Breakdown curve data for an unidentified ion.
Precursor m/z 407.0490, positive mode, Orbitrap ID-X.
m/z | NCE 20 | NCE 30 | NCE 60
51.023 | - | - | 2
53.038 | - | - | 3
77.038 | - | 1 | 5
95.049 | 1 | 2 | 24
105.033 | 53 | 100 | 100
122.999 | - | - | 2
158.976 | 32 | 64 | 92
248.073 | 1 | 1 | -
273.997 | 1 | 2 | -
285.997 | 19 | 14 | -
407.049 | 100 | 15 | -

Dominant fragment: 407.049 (C18H17Cl2N4OS+) at low energy, 105.033 (C7H5O+) at high energy.
So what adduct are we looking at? [M+H]+
Q: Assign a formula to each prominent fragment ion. 285.997 C11H10Cl2N3S+; 158.976 C7H5Cl2+; 105.033 C7H5O+
What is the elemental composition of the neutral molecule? C18H16Cl2N4OS
Assigned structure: Cn1c(CNC(=O)c2ccccc2)nnc1SCc1ccc(Cl)c(Cl)c1
